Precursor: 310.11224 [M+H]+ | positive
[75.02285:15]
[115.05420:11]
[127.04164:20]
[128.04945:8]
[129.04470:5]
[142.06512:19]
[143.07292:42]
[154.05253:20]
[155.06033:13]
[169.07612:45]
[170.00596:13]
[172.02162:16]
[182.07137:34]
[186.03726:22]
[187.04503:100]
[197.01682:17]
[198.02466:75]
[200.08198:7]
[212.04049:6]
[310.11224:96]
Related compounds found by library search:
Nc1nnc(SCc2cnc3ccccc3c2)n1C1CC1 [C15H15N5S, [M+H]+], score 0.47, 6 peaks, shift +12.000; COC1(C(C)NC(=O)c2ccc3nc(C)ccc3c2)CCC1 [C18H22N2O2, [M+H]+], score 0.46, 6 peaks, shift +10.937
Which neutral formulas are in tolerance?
C16H15N5S (+0.5 ppm), C8H16F5N5S (+1.0 ppm), C12H20FNO5S (+1.1 ppm); 19 CHNOPSFCl formulas within 5 ppm
Elemental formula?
C16H15N5S
What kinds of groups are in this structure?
benzene ring, pyridine
Write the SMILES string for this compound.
Cc1cc(-c2nn3c(C(C)C)nnc3s2)c2ccccc2n1
MS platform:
Orbitrap ID-X, MSn scans merged into one pseudo-MS2
Energy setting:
stepped or merged NCE 20/40/45/60
